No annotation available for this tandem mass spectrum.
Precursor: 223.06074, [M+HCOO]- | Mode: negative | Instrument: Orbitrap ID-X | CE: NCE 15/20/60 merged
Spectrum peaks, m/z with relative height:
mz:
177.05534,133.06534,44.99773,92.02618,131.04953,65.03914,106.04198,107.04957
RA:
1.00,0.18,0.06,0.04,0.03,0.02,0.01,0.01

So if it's [M+HCOO]-, the molecule itself is 223.06074 - 44.9982 = 178.0625 Da.
We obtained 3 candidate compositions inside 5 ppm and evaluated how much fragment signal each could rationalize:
C8H12F2S -1.4 ppm, 84%
C5H11ClN4O +2.2 ppm, 23%
C10H10O3 -2.6 ppm, 100%
Fragments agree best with C10H10O3, which has 6 rings plus double bonds and a -2.6 ppm error.
Fragment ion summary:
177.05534 C10H9O3-, loss of formic acid from the adduct (CH2O2)
133.06534 C9H9O-, loss of C2H2O4
131.04953 C9H7O-, loss of C2H4O4
92.02618 C6H4O-, loss of C5H7O4
44.99773 CHO2-, loss of C10H10O3
Parts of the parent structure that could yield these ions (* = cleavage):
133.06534 *C1CC1c1cccc(O)c1
131.04953 *C1CC1c1cccc(O)c1
92.02618 *c1cccc(O)c1
What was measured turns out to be O=C(O)C1CC1c1cccc(O)c1, i.e. C10H10O3.
